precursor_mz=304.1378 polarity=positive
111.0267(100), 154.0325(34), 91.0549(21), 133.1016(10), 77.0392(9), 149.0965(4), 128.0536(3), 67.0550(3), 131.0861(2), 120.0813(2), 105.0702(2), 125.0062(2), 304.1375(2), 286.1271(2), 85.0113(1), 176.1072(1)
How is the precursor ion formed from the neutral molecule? [M+H]+. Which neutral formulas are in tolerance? C17H21NO2S (+4.0 ppm), C12H19F2N5S (-7.9 ppm), C10H22FNO8 (-8.0 ppm), C11H24Cl2FN3O (+8.2 ppm); 31 CHNOPSFCl formulas within 10 ppm. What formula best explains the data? C17H21NO2S. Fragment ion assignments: 154.0325 C7H8NOS+, 149.0965 C10H13O+, 133.1016 C10H13+, 128.0536 C6H10NS+, 111.0267 C6H7S+, 91.0549 C7H7+, 77.0392 C6H5+. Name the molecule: 2-hydroxy-2-methyl-3-phenyl-N-[2-(thiophen-2-yl)ethyl]butanamide. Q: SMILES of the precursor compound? CC(c1ccccc1)C(C)(O)C(=O)NCCc1cccs1. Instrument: Bruker timsTOF Pro 2. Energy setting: stepped 20/40/60 eV. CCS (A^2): 167.6.
